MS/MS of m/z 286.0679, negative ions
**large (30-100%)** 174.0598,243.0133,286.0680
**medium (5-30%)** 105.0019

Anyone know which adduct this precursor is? [M-H]-
How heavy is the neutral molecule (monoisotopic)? 287.0747
Formulas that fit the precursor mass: C13H18ClNO2S (+1.7 ppm), C11H11F6NO (+2.4 ppm), C10H16ClF2NO4 (+5.5 ppm); 41 CHNOPSFCl formulas within 10 ppm
Molecular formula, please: C13H18ClNO2S
Moieties: sulfonamide; benzene ring; aryl chloride
What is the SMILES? c1(Cl)ccccc1C(NS(=O)(=O)C1CC1)C(C)C
Which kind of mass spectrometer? Bruker timsTOF Pro 2
Energy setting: 20 eV
CCS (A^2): 162.0
